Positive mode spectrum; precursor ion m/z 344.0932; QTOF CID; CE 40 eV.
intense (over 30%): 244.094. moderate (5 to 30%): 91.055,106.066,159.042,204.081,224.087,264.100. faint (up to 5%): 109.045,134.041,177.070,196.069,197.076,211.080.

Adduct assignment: [M+H]+. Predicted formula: C16H16F3NO2S. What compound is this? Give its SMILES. CS(=O)(=O)Cc1ccccc1NCc1ccccc1C(F)(F)F. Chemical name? 2-(methanesulfonylmethyl)-N-{[2-(trifluoromethyl)phenyl]methyl}aniline.
